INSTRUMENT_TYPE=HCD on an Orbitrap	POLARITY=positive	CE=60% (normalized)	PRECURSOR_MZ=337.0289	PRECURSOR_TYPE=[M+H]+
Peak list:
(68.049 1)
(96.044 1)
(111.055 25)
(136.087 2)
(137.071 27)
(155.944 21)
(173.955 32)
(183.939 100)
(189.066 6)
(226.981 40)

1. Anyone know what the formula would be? C13H13BrN4O2
2. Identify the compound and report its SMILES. C(CNC(=O)c1cncc(Br)c1)n1nc(C)ccc1=O
